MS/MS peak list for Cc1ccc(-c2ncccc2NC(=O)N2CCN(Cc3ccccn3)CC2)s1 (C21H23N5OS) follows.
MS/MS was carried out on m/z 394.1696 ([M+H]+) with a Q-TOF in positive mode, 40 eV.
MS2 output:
92.0498 | 3 C6H6N+; 99.0936 | 3 C5H11N2+; 133.0771 | 2 C8H9N2+; 135.0930 | 12 C8H11N2+; 178.1348 | 59 C10H16N3+; 199.0338 | 18 C11H7N2S+; 204.1145 | 2 C11H14N3O+; 217.0438 | 100 C11H9N2OS+
Ion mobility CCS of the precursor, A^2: 182.5
